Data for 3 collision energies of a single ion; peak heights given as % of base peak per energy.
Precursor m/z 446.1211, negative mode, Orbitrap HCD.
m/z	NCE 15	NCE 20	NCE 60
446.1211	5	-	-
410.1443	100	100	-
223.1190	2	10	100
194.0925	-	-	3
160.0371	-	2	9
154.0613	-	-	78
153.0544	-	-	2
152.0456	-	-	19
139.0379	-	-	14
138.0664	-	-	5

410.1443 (C18H19F3N5O3-) rules the low-energy spectrum, and 223.1190 (C10H15N4O2-) rules the high-energy one.
1. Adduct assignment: [M+Cl]-
2. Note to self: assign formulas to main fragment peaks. 410.1443 C18H19F3N5O3-; 223.1190 C10H15N4O2-
3. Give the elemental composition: C18H20F3N5O3
4. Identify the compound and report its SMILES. COc1cc(N2CCN(C(=O)Nc3cccc(C(F)(F)F)c3)CC2)nc(OC)n1
